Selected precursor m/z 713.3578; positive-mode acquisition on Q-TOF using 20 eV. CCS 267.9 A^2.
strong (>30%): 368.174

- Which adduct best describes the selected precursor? [2M+Na]+
- What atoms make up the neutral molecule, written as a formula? C22H23N3O
- Peak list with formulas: 368.174 C22H23N3NaO+
